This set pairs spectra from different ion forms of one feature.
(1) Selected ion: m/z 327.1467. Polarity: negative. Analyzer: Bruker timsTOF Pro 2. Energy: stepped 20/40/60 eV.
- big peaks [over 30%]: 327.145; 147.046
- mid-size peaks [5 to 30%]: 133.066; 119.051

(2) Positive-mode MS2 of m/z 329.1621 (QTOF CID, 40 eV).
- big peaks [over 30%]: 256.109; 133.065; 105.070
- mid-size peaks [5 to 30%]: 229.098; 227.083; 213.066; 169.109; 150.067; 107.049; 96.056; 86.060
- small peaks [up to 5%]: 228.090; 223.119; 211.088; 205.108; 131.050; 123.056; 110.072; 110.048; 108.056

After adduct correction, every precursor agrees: 328.1540 from 327.1467 as [M-H]-, 328.1548 from 329.1621 as [M+H]+.
Formula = C17H20N4O3
Fragments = from the [M-H]- precursor, 147.046 C9H7O2-, 133.066 C9H9O-, 119.051 C8H7O-
Smiles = N(C(=O)C1COc2ccccc2C1)c1cnn(CC(=O)N(C)C)c1
Name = N-{1-[(dimethylcarbamoyl)methyl]-1H-pyrazol-4-yl}-3,4-dihydro-2H-1-benzopyran-3-carboxamide
